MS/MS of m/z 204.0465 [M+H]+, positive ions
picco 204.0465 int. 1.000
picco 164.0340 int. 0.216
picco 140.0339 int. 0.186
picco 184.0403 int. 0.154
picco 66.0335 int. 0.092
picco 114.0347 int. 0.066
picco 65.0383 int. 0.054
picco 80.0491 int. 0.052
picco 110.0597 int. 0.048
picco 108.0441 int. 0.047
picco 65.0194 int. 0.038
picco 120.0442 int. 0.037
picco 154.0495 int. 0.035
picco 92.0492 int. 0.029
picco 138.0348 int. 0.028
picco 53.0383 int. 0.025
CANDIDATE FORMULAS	C5H12Cl2FN3 (0.0 ppm), C6H9F4NS (+0.2 ppm), C8H7F2NO3 (-0.9 ppm); 4 CHNOPSFCl formulas within 5 ppm
FORMULA	C8H7F2NO3
FRAGMENTS	184.0403 C8H7FNO3+, 164.0340 C8H6NO3+, 140.0339 C6H6NO3+, 110.0597 C6H8NO+, 108.0441 C6H6NO+, 80.0491 C5H6N+, 66.0335 C4H4N+, 65.0194 C2H3F2+
GROUPS	carboxylic acid, pyridine
SMILES	c1(=O)cc(C(=O)O)ccn1CC(F)F
INSTRUMENT	Orbitrap ID-X
COLLISION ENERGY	merged NCE 20/45/60
